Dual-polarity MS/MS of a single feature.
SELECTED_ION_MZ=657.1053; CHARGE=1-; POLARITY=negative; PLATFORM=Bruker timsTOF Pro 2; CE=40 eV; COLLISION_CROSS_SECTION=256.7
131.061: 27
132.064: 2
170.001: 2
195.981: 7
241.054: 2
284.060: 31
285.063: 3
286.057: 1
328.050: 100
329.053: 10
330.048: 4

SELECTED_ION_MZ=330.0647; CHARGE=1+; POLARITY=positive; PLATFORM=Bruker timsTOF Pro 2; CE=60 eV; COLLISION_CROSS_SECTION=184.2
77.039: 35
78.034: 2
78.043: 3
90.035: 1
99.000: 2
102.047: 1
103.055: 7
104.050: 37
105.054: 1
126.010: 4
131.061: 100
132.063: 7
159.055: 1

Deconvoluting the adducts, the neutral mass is 329.0563 from 657.1053 as [2M-H]-, 329.0574 from 330.0647 as [M+H]+.
- Elemental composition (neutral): C16H12ClN3O3
- Which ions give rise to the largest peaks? from the [M+H]+ precursor, 131.061 C8H7N2+; 126.010 C6H5ClN+; 77.039 C6H5+
- Putative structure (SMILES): O=C(Cc1n[nH]c2ccccc12)Nc1cc(Cl)cc(C(=O)O)c1
- Molecule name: 3-chloro-5-[2-(1H-indazol-3-yl)acetamido]benzoic acid
